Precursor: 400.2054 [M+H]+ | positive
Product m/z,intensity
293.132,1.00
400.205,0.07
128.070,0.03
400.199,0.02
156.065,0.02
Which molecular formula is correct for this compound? C22H29N3O2S. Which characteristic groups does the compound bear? amide; aniline nitrogen; thioether; benzene ring. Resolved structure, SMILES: CC(C)NC(=O)CSc1ccccc1C(=O)N(C)CCN(C)c1ccccc1. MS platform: Orbitrap ID-X. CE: 20% (normalized).
